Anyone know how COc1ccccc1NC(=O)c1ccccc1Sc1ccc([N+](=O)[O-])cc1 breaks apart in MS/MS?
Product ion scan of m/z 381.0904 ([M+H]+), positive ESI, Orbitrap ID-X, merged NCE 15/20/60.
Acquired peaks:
strong (>30%): 184.0342 [C12H8S+] 212.0291 [C13H8OS+] 258.0219 [C13H8NO3S+]
medium (5-30%): 200.0290 [C12H8OS+] 211.0214 [C13H7OS+] 244.0191
weak (<5%): 183.0264 [C12H7S+] 381.0902 [C20H17N2O4S+]
